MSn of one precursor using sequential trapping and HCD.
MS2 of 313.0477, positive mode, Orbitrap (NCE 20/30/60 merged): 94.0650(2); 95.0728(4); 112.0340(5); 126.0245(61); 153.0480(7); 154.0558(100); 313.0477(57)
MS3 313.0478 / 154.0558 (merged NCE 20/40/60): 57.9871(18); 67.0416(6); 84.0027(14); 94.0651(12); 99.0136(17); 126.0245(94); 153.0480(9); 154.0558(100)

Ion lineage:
C13H14FN2O2S2+, minus C6H4FO2S gives C7H10N2S+
{"adduct": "[M+H]+", "formula": "C13H13FN2O2S2", "smiles": "O=S(=O)(Nc1nc2c(s1)CCCC2)c1ccc(F)cc1"}
